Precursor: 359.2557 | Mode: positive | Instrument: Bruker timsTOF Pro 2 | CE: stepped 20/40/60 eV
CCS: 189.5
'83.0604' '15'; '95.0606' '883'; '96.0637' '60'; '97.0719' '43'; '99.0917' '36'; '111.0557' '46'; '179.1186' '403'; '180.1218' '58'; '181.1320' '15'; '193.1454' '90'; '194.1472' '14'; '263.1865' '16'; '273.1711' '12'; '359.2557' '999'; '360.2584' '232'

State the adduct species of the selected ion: [M+H]+. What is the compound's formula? C19H30N6O. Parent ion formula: C19H31N6O+. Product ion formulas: 193.1454 C10H17N4+, 179.1186 C10H15N2O+, 111.0557 C5H7N2O+, 99.0917 C5H11N2+, 95.0606 C5H7N2+. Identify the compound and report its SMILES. C1CN(Cc2cnn(C)c2)CCN1CC1CCCOC1c1nccn1C. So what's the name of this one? 1-{[(2R,3S)-2-(1-methyl-1H-imidazol-2-yl)oxan-3-yl]methyl}-4-[(1-methyl-1H-pyrazol-4-yl)methyl]piperazine.
